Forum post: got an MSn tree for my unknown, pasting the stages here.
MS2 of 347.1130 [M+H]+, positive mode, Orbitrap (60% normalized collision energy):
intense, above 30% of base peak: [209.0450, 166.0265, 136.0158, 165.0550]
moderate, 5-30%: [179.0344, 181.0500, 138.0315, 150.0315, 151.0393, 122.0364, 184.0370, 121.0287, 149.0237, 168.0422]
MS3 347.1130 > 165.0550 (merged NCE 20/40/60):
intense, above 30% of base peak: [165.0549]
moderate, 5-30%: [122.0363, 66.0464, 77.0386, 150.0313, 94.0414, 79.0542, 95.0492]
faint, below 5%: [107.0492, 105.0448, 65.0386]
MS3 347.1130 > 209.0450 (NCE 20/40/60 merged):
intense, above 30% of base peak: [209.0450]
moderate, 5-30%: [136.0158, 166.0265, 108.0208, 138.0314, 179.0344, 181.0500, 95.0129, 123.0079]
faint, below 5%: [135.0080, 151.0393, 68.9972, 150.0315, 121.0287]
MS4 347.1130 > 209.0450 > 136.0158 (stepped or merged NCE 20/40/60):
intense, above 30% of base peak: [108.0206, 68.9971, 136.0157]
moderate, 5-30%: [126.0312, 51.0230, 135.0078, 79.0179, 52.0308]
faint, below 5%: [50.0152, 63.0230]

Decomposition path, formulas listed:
C18H19O7+ -(C9H10O4)-> C9H9O3+
C18H19O7+ -(C8H10O2)-> C10H9O5+ -(C3H5O2)-> C7H4O3+
1. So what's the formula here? C18H18O7
2. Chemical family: Benzene and substituted derivatives / Benzophenones
3. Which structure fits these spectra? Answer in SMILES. O=C(c1c(O)cc(C)cc1OC)c1c(OC)cc(O)cc1C(=O)OC
4. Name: Monomethylsulochrin
